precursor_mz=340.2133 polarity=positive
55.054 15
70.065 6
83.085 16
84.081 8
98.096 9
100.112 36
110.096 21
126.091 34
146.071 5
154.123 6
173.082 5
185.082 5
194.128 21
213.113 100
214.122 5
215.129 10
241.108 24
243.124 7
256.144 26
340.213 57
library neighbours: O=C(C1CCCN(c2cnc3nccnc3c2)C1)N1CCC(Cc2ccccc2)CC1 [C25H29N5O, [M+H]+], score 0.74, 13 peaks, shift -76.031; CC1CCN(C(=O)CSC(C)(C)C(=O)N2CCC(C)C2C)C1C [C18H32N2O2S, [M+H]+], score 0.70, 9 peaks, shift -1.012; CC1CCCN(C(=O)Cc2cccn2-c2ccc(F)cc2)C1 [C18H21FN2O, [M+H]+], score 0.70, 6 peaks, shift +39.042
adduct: [M+H]+
formula: C19H25N5O
fragments: 241.108 C13H13N4O+, 213.113 C12H13N4+, 126.091 C7H12NO+, 110.096 C7H12N+, 100.112 C6H14N+
diagnostic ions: 84.081 = tetrahydropyridinium (piperidine type)
groups: amide, pyridine, piperidine
smiles: CC1CCCN(C(=O)C2CCCN(c3cnc4nccnc4c3)C2)C1
name: 3-(3-METHYLPIPERIDINE-1-CARBONYL)-1-{PYRIDO[2,3-B]PYRAZIN-7-YL}PIPERIDINE
instrument: Orbitrap ID-X
collision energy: NCE 45
